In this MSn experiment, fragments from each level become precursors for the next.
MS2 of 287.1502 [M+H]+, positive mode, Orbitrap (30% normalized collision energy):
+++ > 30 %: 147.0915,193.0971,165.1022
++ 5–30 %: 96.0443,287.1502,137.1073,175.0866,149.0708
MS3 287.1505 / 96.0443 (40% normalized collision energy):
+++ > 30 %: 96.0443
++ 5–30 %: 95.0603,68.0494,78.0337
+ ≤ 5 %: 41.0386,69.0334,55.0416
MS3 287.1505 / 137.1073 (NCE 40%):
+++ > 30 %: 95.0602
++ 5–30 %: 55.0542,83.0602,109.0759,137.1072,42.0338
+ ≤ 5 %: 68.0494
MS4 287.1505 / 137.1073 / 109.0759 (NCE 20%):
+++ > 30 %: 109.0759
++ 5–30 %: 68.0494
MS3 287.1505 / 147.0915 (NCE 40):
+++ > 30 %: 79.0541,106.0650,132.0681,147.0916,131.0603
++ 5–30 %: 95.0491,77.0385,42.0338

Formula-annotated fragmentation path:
C15H19N4O2+, minus C7H6N2O2 gives C8H13N2+, minus C2H4 gives C6H9N2+
C15H19N4O2+, minus C6H8N2O2 gives C9H11N2+
{"formula": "C15H18N4O2", "smiles": "Cn1cc(C(=O)Nc2ccncc2)c(C2CCOCC2)n1", "name": "1-methyl-3-(oxan-4-yl)-N-(pyridin-4-yl)-1H-pyrazole-4-carboxamide"}
